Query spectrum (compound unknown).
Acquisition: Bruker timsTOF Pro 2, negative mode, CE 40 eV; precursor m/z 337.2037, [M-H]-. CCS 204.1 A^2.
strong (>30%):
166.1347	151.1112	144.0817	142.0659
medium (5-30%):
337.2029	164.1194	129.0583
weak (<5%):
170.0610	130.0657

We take [M-H]-, so the intact neutral weighs 337.2037 + 1.0073 = 338.2110 Da.
Accurate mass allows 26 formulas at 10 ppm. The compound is C20H26N4O (+0.9 ppm, 10 rings plus double bonds).
Subformula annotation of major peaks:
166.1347 C9H16N3-, loss of C11H9NO
164.1194 C9H14N3-, loss of C11H11NO
144.0817 C10H10N-, loss of C10H15N3O
142.0659 C10H8N-, loss of C10H17N3O
129.0583 C9H7N-, loss of C11H18N3O
Bond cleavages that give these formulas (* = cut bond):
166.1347 *Nc1cc(CCC(C)C)nn1C
164.1194 *Nc1cc(CCC(C)C)nn1C
144.0817 *Cc1c[nH]c2cccc(C)c12
142.0659 *Cc1c[nH]c2cccc(C)c12
The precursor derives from 2-(4-methyl-1H-indol-3-yl)-N-[1-methyl-3-(3-methylbutyl)-1H-pyrazol-5-yl]acetamide (C20H26N4O), SMILES Cc1cccc2[nH]cc(CC(=O)Nc3cc(CCC(C)C)nn3C)c12.
